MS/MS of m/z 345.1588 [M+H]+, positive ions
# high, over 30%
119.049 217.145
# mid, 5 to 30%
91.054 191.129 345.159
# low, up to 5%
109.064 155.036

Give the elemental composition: C22H20N2O2. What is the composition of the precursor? C22H21N2O2+. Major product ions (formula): 119.049 C8H7O+, 91.054 C7H7+. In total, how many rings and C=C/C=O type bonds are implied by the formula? 14. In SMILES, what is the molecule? Cc1ccccc1C(=O)Nc1ccccc1NC(=O)c1ccccc1C. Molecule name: 2-methyl-N-{2-[(2-methylbenzoyl)amino]phenyl}benzamide. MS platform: Orbitrap ID-X. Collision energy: 45% (normalized).
